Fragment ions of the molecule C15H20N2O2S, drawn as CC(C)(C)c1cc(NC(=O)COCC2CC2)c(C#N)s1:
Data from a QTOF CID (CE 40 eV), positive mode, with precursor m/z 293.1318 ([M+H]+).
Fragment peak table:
• [181.080,100]
• [125.017,51]
• [166.057,20]
• [191.066,16]
• [220.103,15]
• [154.069,12]
• [235.127,11]
• [193.080,9]
• [150.037,9]
• [178.056,8]
• [206.099,7]
• [219.096,7]
• [192.079,7]
• [205.080,6]
• [163.033,5]
• [151.034,5]
• [162.038,5]
• [135.002,4]
• [203.076,4]
CCS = 175.1
